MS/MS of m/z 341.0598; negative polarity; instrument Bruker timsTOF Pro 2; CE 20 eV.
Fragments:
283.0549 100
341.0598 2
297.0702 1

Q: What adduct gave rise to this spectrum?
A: [M-H]-
Q: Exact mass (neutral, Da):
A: 342.0674
Q: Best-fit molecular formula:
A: C17H14N2O4S
Q: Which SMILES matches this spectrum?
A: CC(=Cc1ccc(OCC(=O)O)cc1)c1nc2sccc2c(=O)[nH]1
